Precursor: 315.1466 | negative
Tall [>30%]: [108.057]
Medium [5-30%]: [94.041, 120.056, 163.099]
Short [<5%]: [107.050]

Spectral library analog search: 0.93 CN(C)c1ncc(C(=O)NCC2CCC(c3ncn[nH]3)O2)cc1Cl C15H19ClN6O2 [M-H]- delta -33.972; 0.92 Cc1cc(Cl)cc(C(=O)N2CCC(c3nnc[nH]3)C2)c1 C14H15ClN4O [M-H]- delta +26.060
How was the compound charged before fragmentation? [M-H]-
So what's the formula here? C16H20N4O3
How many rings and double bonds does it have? 9
Can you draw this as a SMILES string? Cc1cc(C(C)N2CCN(c3cnccn3)CC2)oc1C(=O)O
Instrument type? Bruker timsTOF Pro 2
Energy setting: 40 eV
Collision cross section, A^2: 188.2
